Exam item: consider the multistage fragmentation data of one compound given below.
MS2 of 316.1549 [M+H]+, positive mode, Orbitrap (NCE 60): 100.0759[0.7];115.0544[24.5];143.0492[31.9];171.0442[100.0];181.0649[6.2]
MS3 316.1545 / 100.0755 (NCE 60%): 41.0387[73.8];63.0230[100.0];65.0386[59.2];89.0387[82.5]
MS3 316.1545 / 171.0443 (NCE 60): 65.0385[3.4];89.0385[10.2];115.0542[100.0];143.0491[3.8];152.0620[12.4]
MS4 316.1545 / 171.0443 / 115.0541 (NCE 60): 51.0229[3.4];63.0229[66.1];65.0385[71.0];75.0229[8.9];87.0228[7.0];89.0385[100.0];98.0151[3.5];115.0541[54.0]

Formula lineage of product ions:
C18H22NO4+, minus C13H12O3 gives C5H10NO+
C18H22NO4+, minus C7H15NO2 gives C11H7O2+, minus C2O2 gives C9H7+
Q: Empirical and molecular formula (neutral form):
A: C18H21NO4
Q: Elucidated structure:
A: CCOc1ccc2ccccc2c1C(=O)N1CC(O)CC(O)C1
